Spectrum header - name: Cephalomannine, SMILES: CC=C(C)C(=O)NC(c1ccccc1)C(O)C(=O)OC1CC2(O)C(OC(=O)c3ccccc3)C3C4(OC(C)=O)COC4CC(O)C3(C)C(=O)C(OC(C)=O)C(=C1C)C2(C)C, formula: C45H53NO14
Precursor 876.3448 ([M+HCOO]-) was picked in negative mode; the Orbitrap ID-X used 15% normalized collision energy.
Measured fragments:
mz: 121.029,403.175,525.211
intensity: 0.26,0.03,1.00
